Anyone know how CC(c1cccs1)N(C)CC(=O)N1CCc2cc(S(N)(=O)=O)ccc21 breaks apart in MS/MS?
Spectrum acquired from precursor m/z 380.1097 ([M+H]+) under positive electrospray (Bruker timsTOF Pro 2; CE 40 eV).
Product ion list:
111.0266 100 C6H7S+
77.0390 6 C6H5+
113.0224 5
